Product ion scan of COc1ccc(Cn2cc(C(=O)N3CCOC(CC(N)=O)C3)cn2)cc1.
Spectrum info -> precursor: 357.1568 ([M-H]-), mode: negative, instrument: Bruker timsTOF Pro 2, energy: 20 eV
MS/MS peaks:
above 30% of base peak: 231.078	357.158
5-30%: 177.065	187.086	274.121
below 5%: 230.094	314.150
Ion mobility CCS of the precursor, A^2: 185.9
